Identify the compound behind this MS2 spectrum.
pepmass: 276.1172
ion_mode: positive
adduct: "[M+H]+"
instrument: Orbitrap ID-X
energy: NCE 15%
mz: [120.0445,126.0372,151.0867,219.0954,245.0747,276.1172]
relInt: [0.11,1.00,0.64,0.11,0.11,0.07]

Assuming [M+H]+, subtracting the adduct gives 276.1172 - 1.0073 = 275.1099 Da for the neutral.
Candidates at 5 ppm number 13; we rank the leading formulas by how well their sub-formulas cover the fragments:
C14H17N3OS +2.5 ppm, 100%
C11H18FN3O2S -1.6 ppm, 89%
C12H22NO2PS -3.5 ppm, 56%
C13H22ClNOS -4.1 ppm, 51%
C14H17N3OS explains the most fragment signal, so it is taken as the formula (+2.5 ppm, 8 rings plus double bonds).
So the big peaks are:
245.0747 C13H13N2OS+, loss of methylamine (CH5N)
219.0954 C12H15N2S+, loss of C2H3NO
151.0867 C8H11N2O+, loss of C6H7NS
126.0372 C6H8NS+, loss of C8H10N2O
120.0445 C7H6NO+, loss of C7H12N2S
Everything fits CNC(=O)c1ccc(NCc2nc(C)c(C)s2)cc1, a C14H17N3OS molecule.
